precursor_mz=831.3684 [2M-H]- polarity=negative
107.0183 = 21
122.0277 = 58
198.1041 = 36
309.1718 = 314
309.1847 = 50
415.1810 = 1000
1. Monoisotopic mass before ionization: 416.1882
2. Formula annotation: C21H28N4O3S
3. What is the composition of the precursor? C42H55N8O6S2-
4. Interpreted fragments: 415.1810 C21H27N4O3S-, 198.1041 C12H12N3-, 122.0277 C3H8NO2S-
5. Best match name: N-{2-phenyl-2H,4H,5H,6H-cyclopenta[c]pyrazol-3-yl}-1-(propane-1-sulfonyl)piperidine-4-carboxamide
6. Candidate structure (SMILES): CCCS(=O)(=O)N1CCC(C(=O)Nc2c3c(nn2-c2ccccc2)CCC3)CC1
7. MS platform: Bruker timsTOF Pro 2
8. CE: 60 eV
9. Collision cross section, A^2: 280.0
